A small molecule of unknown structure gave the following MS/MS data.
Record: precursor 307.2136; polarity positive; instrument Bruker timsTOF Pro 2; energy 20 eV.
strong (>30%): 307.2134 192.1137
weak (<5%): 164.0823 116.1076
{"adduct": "[M+H]+", "neutral_mass": "306.2056", "fragments": "192.1137 C10H14N3O+", "formula": "C16H26N4O2", "rdbe": "6", "smiles": "CCN(CC)c1ccc(NC(=O)N2CC(C)OC(C)C2)cn1"}
